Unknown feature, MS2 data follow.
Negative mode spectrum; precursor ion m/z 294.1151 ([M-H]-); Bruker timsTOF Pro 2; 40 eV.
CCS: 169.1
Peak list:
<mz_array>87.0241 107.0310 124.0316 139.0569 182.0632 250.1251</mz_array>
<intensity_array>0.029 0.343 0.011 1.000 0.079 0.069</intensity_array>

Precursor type [M-H]-; M(neutral) = 294.1151 + 1.0073 = 295.1224 Da.
formula_candidates=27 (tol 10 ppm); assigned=C15H18FNO4; error=+1.3 ppm; rdbe=7
Going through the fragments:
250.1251 C14H17FNO2-, loss of carbon dioxide (CO2)
182.0632 C9H9FNO2-, loss of C6H8O2
139.0569 C8H8FO-, loss of C7H9NO3
107.0310 C7H4F-, loss of C8H13NO4
Bond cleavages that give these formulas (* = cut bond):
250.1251 *C1(C)CCN(C(=O)c2ccc(F)c(COC)c2)C1
182.0632 *N(*)C(=O)c1ccc(F)c(COC)c1
139.0569 *c1ccc(F)c(COC)c1
107.0310 *Cc1cc(*)ccc1F
Candidate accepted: COCc1cc(C(=O)N2CCC(C)(C(=O)O)C2)ccc1F, C15H18FNO4.
Other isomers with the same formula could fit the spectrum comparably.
